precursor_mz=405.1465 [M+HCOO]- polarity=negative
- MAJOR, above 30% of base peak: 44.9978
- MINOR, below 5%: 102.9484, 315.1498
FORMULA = C19H21FN2O4
PRECURSOR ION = C20H22FN2O6-
FRAGMENTS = 44.9978 CHO2-
CLASS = Quinolines and derivatives / Quinoline carboxylic acids
NAME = nadifloxacin
SMILES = CC1CCc2c(N3CCC(O)CC3)c(F)cc3c(=O)c(C(=O)O)cn1c23
INSTRUMENT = Orbitrap ID-X
COLLISION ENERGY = NCE 60
